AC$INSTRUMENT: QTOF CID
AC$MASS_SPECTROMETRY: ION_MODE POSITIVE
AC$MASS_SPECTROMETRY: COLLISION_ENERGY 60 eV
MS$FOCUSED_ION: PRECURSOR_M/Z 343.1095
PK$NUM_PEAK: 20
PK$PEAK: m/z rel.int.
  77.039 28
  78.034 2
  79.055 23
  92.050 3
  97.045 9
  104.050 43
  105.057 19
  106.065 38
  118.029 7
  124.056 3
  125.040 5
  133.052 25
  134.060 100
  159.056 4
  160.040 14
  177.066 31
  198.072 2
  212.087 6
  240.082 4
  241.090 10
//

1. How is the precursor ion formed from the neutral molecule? [M+H]+
2. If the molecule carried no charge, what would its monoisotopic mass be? 342.1016
3. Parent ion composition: C18H16FN2O4+
4. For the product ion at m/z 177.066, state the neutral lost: C9H7FO2
5. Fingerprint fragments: 77.039 = phenyl
6. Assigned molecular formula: C18H15FN2O4
7. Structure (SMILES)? n1c(C)ccc2oc(C(=O)NC(CC(=O)O)c3ccc(F)cc3)cc12
